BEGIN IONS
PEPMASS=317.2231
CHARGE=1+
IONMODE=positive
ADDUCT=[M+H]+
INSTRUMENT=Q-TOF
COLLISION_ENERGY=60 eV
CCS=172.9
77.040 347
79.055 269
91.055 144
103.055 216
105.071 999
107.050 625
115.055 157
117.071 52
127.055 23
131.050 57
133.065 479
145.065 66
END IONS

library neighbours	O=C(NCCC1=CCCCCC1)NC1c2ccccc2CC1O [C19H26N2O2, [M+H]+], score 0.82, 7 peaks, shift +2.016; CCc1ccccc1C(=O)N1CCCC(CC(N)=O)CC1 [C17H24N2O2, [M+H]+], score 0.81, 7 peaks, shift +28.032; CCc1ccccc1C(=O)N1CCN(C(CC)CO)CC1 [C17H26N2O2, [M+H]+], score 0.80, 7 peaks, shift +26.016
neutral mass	316.2151
formula	C19H28N2O2
diagnostic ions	91.055 = benzyl/tropylium, 77.040 = phenyl
smiles	OCC1COc2ccccc2C1NC1CCN(CC2CC2)CC1
